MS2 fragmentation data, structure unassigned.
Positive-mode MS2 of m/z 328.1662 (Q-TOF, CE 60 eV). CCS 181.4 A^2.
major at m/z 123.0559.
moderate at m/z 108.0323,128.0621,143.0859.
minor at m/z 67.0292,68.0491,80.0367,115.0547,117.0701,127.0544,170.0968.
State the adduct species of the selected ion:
[M+H]+
Anyone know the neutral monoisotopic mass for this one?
327.1583
Deduce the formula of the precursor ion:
C18H22N3O3+
Major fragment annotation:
128.0621 C10H8+; 123.0559 C6H7N2O+; 108.0323 C5H4N2O+
Note: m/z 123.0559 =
C6H7N2O+
Mass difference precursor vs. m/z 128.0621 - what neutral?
C8H14N3O3
Molecular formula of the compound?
C18H21N3O3
Degrees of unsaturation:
10
Structural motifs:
carboxylic acid; amide; benzene ring; piperidine; pyrazole
Structural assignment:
CCc1cc(C(=O)N2CCC(c3ccccc3C(=O)O)CC2)n[nH]1
